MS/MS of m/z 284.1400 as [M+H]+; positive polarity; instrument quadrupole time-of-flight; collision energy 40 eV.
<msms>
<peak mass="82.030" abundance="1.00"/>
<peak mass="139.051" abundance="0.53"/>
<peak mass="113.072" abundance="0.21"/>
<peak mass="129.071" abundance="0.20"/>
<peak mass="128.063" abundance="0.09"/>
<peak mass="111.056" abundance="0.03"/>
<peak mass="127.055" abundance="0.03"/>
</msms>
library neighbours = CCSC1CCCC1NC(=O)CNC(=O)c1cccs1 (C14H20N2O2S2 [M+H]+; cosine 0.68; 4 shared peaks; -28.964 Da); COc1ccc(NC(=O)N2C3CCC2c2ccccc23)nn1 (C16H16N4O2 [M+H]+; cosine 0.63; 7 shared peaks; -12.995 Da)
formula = C16H17N3O2
fragments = 139.051 C6H7N2O2+, 129.071 C10H9+, 128.063 C10H8+, 113.072 C5H9N2O+, 111.056 C5H7N2O+, 82.030 C4H4NO+
smiles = CN(Cc1ccon1)C(=O)NC1C2Cc3ccccc3C21
